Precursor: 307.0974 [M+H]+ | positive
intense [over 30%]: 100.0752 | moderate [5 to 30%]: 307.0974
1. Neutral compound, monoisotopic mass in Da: 306.0899
2. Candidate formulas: C10H8F2N10 (-0.1 ppm), C12H14N6O2S (+0.7 ppm), C6H20Cl2N8S (-2.4 ppm), C17H19FS2 (-3.6 ppm); 29 CHNOPSFCl formulas within 5 ppm
3. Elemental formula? C12H14N6O2S
4. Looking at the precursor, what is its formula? C12H15N6O2S+
5. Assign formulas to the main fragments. 100.0752 C5H10NO+
6. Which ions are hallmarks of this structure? 100.0752 = methylene-morpholinium
7. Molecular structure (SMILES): Cc1cc(-c2nn3c(CN4CCOCC4)nnc3s2)no1
8. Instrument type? Orbitrap ID-X
9. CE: NCE 15
